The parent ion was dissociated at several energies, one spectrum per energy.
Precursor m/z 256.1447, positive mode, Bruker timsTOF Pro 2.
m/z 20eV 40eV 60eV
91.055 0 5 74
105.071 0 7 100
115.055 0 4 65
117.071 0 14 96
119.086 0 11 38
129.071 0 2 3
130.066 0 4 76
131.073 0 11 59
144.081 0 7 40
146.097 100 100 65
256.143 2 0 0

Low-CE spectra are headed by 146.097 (C10H12N+); high-CE spectra are headed by 105.071 (C8H9+).
{"adduct": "[M+H]+", "formula": "C15H17N3O", "smiles": "C1CC1c1nnc(CN2CCc3ccccc3C2)o1", "name": "2-[(5-cyclopropyl-1,3,4-oxadiazol-2-yl)methyl]-1,2,3,4-tetrahydroisoquinoline"}
